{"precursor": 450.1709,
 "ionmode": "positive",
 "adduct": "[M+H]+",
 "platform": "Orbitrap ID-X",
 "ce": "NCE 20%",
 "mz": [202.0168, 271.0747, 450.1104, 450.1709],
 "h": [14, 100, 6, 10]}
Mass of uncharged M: 449.1621. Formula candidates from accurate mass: C14H33ClN5O5PS (+1.7 ppm), C27H28FNS2 (-2.4 ppm), C15H26F3N3O9 (+3.4 ppm), C21H27N3O6S (+3.5 ppm), C19H29F2N3O3S2 (+4.0 ppm); 97 CHNOPSFCl formulas within 5 ppm. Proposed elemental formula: C21H27N3O6S. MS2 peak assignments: 271.0747 C11H15N2O4S+; 202.0168 C7H8NO4S+. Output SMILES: CCOc1ccc(N(C)C(=O)C2CCCN2S(=O)(=O)c2cc(C(=O)OC)n(C)c2)cc1. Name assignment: METHYL 4-({2-[(4-ETHOXYPHENYL)(METHYL)CARBAMOYL]PYRROLIDIN-1-YL}SULFONYL)-1-METHYL-1H-PYRROLE-2-CARBOXYLATE.
